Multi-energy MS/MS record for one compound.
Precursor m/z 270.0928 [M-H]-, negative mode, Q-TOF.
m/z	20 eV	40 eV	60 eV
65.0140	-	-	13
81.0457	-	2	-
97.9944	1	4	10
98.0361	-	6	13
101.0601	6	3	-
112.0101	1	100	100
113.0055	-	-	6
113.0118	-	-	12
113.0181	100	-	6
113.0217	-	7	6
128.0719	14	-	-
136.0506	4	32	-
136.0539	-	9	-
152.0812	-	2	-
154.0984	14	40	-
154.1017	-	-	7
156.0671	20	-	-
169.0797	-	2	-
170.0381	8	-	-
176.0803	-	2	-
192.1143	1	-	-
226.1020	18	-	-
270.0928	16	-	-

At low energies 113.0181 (C4H5N2S-) dominates the spectrum; 112.0101 (C4H4N2S-) does so at high energies.
Formula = C11H17N3O3S
Smiles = C(=O)(O)C(CCC)NCC(=O)Nc1nc(C)cs1
